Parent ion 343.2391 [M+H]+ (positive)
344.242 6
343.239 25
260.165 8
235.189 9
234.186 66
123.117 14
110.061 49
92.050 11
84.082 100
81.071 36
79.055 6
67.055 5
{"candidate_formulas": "C21H30N2O2 (+3.2 ppm), C15H32F2N2O4 (-3.5 ppm), C18H34ClF3 (+5.0 ppm), C14H27FN8O (+7.7 ppm), C26H30 (-8.6 ppm); 20 CHNOPSFCl formulas within 10 ppm", "formula": "C21H30N2O2", "rdbe": "8", "smiles": "Cc1ccnc(OC2CCN(C(=O)C3CCC4(CCC4)CC3)CC2)c1", "instrument": "Bruker timsTOF Pro 2", "collision_energy": "20/40/60 eV combined"}
